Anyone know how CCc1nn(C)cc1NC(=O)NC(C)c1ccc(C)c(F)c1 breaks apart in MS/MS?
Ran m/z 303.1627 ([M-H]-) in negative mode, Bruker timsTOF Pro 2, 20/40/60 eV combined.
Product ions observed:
Strong: 124.0884 [C6H10N3-], 178.0676 [C10H9FNO-]
Medium: 303.1627 [C16H20FN4O-], 109.0645, 109.0460 [C7H6F-], 150.0702, 89.0400 [C7H5-]
Weak: 163.0441, 95.0253
CCS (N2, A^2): 181.5
